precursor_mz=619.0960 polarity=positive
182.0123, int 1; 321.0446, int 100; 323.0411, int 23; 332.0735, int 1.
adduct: [2M+Na]+
formula: C13H15ClN2O2S
precursor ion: C26H30Cl2N4NaO4S2+
rdbe: 7
instrument: Bruker timsTOF Pro 2
collision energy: 20/40/60 eV combined
ccs: 232.6
